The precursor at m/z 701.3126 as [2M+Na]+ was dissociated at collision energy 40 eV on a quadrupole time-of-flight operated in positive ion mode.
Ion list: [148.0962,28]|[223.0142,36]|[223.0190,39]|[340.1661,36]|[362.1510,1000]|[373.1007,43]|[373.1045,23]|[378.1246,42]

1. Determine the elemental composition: C16H25N3O3S
2. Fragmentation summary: 362.1510 C16H25N3NaO3S+
3. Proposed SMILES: Cc1[nH]c(C(=O)N2CCCC2C2CCCC2)c(C)c1S(N)(=O)=O
4. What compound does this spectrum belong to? 5-(2-cyclopentylpyrrolidine-1-carbonyl)-2,4-dimethyl-1H-pyrrole-3-sulfonamide
